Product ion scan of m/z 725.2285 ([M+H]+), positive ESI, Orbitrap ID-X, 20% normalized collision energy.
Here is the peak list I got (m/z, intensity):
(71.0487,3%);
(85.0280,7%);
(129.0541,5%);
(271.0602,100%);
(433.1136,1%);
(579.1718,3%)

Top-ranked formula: C33H40O18
Predicted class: Phenylpropanoids and polyketides > Flavonoids > Flavonoid glycosides
Structure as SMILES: CC1OC(OCC2OC(Oc3cc(O)c4c(=O)cc(-c5ccc(O)cc5)oc4c3)C(OC3OC(C)C(O)C(O)C3O)C(O)C2O)C(O)C(O)C1O
Name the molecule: Ligustroflavone
Occurs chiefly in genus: Ligustrum
